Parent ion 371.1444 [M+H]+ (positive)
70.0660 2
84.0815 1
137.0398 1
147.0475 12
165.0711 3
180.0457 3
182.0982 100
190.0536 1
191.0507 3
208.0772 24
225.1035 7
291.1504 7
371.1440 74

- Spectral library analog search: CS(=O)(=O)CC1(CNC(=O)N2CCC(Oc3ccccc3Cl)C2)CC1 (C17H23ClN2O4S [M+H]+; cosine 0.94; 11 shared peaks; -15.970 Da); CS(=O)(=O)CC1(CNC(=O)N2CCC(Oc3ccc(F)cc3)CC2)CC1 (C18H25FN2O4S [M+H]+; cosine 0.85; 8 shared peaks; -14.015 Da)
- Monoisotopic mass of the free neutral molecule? 370.1363
- Proposed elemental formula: C17H23FN2O4S
- Peak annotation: 208.0772 C11H11FNO2+, 182.0982 C10H13FNO+, 147.0475 C6H11O2S+
- Enter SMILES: CS(=O)(=O)CC1(CNC(=O)N2CCC(Oc3cccc(F)c3)C2)CC1
- Instrument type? Bruker timsTOF Pro 2
- Which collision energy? 20 eV
- CCS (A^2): 186.9
